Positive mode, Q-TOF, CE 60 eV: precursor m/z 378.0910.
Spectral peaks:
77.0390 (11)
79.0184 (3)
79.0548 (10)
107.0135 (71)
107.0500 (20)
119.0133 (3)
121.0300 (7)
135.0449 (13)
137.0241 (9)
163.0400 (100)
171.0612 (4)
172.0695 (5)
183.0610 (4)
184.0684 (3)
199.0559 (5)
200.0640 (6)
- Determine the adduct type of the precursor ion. [M+H]+
- Give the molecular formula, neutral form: C19H17ClFNO4
- Top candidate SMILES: O=C(c1cccc2c1OCCO2)N1CCOC(c2ccc(F)c(Cl)c2)C1
- Which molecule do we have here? 2-(3-chloro-4-fluorophenyl)-4-(2,3-dihydro-1,4-benzodioxine-5-carbonyl)morpholine
